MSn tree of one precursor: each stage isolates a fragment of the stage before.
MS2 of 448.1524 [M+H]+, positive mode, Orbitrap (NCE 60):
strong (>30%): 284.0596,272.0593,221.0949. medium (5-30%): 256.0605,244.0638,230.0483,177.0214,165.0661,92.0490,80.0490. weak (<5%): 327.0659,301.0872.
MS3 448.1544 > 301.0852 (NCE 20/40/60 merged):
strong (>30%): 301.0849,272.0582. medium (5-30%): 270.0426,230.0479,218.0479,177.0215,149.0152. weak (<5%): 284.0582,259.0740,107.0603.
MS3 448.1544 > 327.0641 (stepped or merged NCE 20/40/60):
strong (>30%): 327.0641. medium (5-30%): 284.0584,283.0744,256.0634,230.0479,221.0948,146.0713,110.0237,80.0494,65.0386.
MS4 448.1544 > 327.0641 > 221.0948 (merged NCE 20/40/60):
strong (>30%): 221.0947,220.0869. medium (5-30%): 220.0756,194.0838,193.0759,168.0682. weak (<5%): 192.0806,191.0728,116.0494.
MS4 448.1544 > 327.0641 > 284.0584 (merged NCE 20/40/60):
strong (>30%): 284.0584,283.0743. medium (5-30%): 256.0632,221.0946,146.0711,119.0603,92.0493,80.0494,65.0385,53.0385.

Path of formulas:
C24H23ClN5O2+ -(C9H9NO)-> C15H14ClN4O+
C24H23ClN5O2+ -(C8H11N)-> C16H12ClN4O2+ -(C2HClNO2)-> C14H11N3+
C24H23ClN5O2+ -(C8H11N)-> C16H12ClN4O2+ -(CHNO)-> C15H11ClN3O+
Give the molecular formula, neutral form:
C24H22ClN5O2
Write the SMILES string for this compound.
CCc1ccc(NC(=O)N2CCc3nc4cc(-c5ccccc5Cl)[nH]n4c(=O)c3C2)cc1
